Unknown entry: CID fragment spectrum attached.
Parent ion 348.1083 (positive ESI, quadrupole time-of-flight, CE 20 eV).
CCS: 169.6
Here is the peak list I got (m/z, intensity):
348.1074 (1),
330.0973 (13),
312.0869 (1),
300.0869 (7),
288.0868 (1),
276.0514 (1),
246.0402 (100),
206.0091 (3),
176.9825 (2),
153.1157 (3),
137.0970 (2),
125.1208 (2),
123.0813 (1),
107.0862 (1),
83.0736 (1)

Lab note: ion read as [M+H]+, so M = 348.1083 - 1.0073 = 347.1010 Da.
Mass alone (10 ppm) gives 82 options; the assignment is C15H19F2NO4S, error +2.1 ppm, RDBE 6.
Key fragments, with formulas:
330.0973 C15H18F2NO3S+, loss of water (H2O)
300.0869 C14H16F2NO2S+, loss of CH4O2
246.0402 C10H10F2NO2S+, loss of C5H10O2
206.0091 C7H6F2NO2S+, loss of C8H14O2
153.1157 C9H15NO+, loss of C6H5F2O3S
Observed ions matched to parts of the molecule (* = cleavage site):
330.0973 *C1CCOCC1C1CCCN1S(=O)(=O)c1cc(F)cc(F)c1
246.0402 *C1CCCN1S(=O)(=O)c1cc(F)cc(F)c1
206.0091 *CN(*)S(=O)(=O)c1cc(F)cc(F)c1
153.1157 *C1CCOCC1C1CCCN1*
Identity: 3-[1-(3,5-difluorobenzenesulfonyl)pyrrolidin-2-yl]oxan-4-ol, C15H19F2NO4S, structure c1(S(=O)(=O)N2CCCC2C2COCCC2O)cc(F)cc(F)c1.
